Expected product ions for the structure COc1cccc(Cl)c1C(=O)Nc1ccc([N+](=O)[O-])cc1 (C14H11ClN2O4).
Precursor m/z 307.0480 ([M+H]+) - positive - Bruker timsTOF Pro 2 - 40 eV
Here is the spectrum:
peak_list = {77.039: (31, "C6H5+"), 111.000: (63, "C6H4Cl+"), 113.016: (26, "C6H6Cl+"), 125.987: (141, "C6H3ClO+"), 138.997: 33, 153.982: (179, "C7H3ClO2+"), 169.006: (999, "C8H6ClO2+")}
